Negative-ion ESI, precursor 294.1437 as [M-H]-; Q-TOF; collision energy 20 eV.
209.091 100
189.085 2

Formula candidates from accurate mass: C12H20F3N3O2 (+0.7 ppm), C15H22FN3S (-2.9 ppm), C12H23F2N3OS (-6.8 ppm), C10H19F6N3 (+9.0 ppm); 19 CHNOPSFCl formulas within 10 ppm
Neutral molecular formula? C12H20F3N3O2
MS2 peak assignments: 209.091 C8H12F3N2O-
In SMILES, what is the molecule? N(C(=O)N1CCCC(C(=O)NCC(F)(F)F)C1)C(C)C
Identified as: N1-(propan-2-yl)-N3-(2,2,2-trifluoroethyl)piperidine-1,3-dicarboxamide
